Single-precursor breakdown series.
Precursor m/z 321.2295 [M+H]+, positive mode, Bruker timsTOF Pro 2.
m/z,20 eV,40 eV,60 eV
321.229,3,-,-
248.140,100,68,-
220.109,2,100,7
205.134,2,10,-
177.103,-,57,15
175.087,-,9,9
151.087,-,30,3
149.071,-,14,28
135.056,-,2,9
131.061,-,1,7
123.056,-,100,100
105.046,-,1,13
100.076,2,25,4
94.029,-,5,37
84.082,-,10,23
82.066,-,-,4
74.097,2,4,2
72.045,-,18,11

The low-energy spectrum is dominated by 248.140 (C13H18N3O2+), the high-energy spectrum by 123.056 (C6H7N2O+).
Q: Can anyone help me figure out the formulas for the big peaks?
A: 248.140 C13H18N3O2+; 220.109 C11H14N3O2+; 205.134 C12H17N2O+; 177.103 C10H13N2O+; 151.087 C8H11N2O+; 149.071 C8H9N2O+; 123.056 C6H7N2O+; 105.046 C6H5N2+
Q: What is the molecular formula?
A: C17H28N4O2
Q: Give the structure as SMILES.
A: CCOc1cccc(N2CCC(NC(=O)N(CC)CC)CC2)n1
